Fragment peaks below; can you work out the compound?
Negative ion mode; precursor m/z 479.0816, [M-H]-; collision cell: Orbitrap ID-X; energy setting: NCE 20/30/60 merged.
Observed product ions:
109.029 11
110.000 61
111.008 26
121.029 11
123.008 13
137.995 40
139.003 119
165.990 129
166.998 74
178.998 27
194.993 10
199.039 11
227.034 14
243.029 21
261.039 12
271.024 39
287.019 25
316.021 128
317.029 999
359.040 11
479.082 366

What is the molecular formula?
C21H20O13
Which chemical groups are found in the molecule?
phenol; alcohol; glycoside; benzene ring
Assigned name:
Quercetagitrin
Top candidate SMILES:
O=c1c(O)c(-c2ccc(O)c(O)c2)oc2cc(OC3OC(CO)C(O)C(O)C3O)c(O)c(O)c12
